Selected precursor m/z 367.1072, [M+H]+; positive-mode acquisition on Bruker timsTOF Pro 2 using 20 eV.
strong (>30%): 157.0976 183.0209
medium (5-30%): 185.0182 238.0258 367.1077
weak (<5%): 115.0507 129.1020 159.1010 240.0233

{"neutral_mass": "366.0982", "precursor_ion": "C17H20ClN2O5+", "fragments": "238.0258 C11H9ClNO3+, 183.0209 C9H8ClO2+, 157.0976 C7H13N2O2+, 115.0507 C4H7N2O2+", "formula": "C17H19ClN2O5", "rdbe": "9", "groups": "amide, imide, benzene ring, aryl chloride", "smiles": "CC(C)N1C(=O)CC(NC(=O)Cc2cc(Cl)c3c(c2)OCCO3)C1=O"}
